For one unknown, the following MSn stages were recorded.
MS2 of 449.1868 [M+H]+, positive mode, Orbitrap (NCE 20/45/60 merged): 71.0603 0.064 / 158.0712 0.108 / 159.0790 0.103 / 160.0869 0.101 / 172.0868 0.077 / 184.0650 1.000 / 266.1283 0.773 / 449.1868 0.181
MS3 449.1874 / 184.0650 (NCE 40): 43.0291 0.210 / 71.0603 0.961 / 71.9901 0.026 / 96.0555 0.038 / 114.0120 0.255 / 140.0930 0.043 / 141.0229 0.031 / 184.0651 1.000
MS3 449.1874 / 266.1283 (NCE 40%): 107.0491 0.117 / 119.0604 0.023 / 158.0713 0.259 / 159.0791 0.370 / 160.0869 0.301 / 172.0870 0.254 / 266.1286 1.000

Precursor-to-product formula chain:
C22H25N8OS+, minus C16H15N3O gives C6H10N5S+
C22H25N8OS+, minus C6H9N5S gives C16H16N3O+
Formula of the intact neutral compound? C22H24N8OS. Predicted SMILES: c1(CCc2ccccc2O)nnc(SCc2nc(N)nc(N(C)C)n2)n1-c1ccccc1.
